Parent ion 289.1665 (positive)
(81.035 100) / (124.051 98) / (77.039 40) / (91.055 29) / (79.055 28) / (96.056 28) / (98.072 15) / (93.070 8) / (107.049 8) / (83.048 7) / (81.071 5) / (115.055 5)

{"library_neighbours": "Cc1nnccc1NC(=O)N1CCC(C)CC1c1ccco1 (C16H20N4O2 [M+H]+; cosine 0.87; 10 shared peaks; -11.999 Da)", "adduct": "[M+H]+", "formula": "C15H20N4O2", "fragments": "124.051 C5H6N3O+, 98.072 C4H8N3+, 96.056 C4H6N3+, 93.070 C7H9+, 91.055 C7H7+, 81.035 C5H5O+, 79.055 C6H7+, 77.039 C6H5+", "smiles": "Cn1nccc1NC(=O)N1CCCCCC1c1ccco1", "instrument": "Bruker timsTOF Pro 2", "collision_energy": "60 eV", "ccs": "166.7"}
